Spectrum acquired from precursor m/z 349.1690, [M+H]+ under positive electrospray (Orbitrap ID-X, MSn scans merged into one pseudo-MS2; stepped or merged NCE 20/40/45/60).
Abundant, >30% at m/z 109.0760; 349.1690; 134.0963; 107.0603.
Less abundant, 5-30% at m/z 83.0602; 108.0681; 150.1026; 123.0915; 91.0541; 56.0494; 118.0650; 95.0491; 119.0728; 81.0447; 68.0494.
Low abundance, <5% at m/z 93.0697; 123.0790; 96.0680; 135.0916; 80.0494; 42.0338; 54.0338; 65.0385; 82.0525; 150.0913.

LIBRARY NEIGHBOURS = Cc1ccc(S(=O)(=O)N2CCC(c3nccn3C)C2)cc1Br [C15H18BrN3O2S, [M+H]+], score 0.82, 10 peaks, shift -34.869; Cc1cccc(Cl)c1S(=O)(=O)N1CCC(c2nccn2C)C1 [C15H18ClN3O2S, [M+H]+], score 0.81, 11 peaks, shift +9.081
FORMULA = C17H24N4O2S
FRAGMENTS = 134.0963 C9H12N+, 109.0760 C6H9N2+, 108.0681 C6H8N2+, 107.0603 C6H7N2+, 83.0602 C4H7N2+
RDBE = 8
GROUPS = aniline nitrogen; sulfonamide; benzene ring; pyrrolidine; imidazole
SMILES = Cc1ccc(S(=O)(=O)N2CCC(c3nccn3C)C2)cc1N(C)C
